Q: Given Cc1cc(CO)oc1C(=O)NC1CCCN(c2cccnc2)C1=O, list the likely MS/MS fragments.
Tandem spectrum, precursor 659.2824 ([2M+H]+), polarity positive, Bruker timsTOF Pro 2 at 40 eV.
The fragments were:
330.1439 100 C17H20N3O4+
312.1357 19 C17H18N3O3+
188.0802 9 C10H10N3O+
Ion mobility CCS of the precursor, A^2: 285.4
